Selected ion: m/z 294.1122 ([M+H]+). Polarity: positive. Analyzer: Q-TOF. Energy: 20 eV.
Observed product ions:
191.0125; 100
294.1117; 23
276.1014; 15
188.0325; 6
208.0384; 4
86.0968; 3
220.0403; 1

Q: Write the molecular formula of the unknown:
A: C13H15F4NO2
Q: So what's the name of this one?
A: 4-fluoro-N-[(2S)-1-hydroxy-3-methylbutan-2-yl]-2-(trifluoromethyl)benzamide
Q: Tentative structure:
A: CC(C)C(CO)NC(=O)c1ccc(F)cc1C(F)(F)F
